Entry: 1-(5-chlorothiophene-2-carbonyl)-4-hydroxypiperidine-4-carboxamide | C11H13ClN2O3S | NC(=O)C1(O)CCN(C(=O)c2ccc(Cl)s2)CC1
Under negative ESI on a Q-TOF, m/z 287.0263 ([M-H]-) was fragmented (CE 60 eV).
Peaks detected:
80.9808,100 "C4HS-"
116.9563,17 "C4H2ClS-"
108.9756,16 "C5HOS-"
206.0284,10 "C10H8NO2S-"
79.9722,7 "C4S-"
94.0284,3 "C5H4NO-"
96.0445,2 "C5H6NO-"
109.0125,2
